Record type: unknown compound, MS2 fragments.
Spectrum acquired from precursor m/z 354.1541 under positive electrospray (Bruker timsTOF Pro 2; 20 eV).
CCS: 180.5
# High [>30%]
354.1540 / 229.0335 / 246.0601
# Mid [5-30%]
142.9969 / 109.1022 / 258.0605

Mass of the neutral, [M+H]+ basis: 354.1541 - 1.0073 = 353.1468 Da
Elemental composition C18H24FNO3S (+2.1 ppm, RDBE 7), picked from 55 formulas within 10 ppm.
Taking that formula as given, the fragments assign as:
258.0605 C11H13FNO3S+, loss of C7H12
246.0601 C10H13FNO3S+, loss of C8H12
229.0335 C10H10FO3S+, loss of C8H15N
142.9969 C6H4FOS+, loss of C12H21NO2
109.1022 C8H13+, loss of C10H12FNO3S
Matched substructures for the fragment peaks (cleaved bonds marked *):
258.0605 *CNC(=O)C(C)CS(=O)(=O)c1ccc(F)cc1
246.0601 *NC(=O)C(C)CS(=O)(=O)c1ccc(F)cc1
229.0335 *C(=O)C(C)CS(=O)(=O)c1ccc(F)cc1
109.1022 *CCC1=CCCCC1
Annotated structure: N-[2-(cyclohex-1-en-1-yl)ethyl]-3-(4-fluorobenzenesulfonyl)-2-methylpropanamide (C18H24FNO3S), CC(CS(=O)(=O)c1ccc(F)cc1)C(=O)NCCC1=CCCCC1
